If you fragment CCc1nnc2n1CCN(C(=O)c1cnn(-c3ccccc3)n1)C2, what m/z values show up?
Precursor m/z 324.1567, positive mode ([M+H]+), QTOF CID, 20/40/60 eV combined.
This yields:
<pre>
peak(77.039, 4)
peak(89.039, 10)
peak(90.034, 3)
peak(110.072, 3)
peak(116.050, 12)
peak(117.045, 17)
peak(172.051, 100)
peak(215.093, 2)
peak(324.157, 90)
</pre>
